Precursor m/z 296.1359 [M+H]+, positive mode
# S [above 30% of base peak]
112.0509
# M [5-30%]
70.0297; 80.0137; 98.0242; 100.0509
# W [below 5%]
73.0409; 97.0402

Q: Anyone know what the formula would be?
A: C12H17N5O4
Q: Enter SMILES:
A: CC(C)N1C(=O)CC(NC(=O)Cn2ncn(C)c2=O)C1=O
Q: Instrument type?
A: Bruker timsTOF Pro 2
Q: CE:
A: 60 eV
Q: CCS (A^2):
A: 170.0
